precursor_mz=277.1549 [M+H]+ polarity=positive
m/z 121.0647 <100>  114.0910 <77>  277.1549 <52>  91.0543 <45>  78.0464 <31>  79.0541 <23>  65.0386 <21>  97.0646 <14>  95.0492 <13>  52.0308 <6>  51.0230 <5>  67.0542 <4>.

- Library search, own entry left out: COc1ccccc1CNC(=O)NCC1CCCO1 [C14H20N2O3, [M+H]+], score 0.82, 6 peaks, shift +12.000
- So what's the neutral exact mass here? 276.1474
- Formula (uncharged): C15H20N2O3
- Which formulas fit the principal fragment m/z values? 121.0647 C8H9O+, 114.0910 C6H12NO+, 97.0646 C6H9O+, 95.0492 C6H7O+, 91.0543 C7H7+, 79.0541 C6H7+, 78.0464 C6H6+, 65.0386 C5H5+
- Anything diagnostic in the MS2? 91.0543 = benzyl/tropylium
- Functional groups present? methoxy, urea, benzene ring
- Propose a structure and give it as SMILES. COc1cccc(CNC(=O)NC2CC3CCC2O3)c1
- Proper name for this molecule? 1-[(3-methoxyphenyl)methyl]-3-{7-oxabicyclo[2.2.1]heptan-2-yl}urea
- MS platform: Orbitrap ID-X, MSn scans merged into one pseudo-MS2
- Energy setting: merged NCE 20/30/40/60
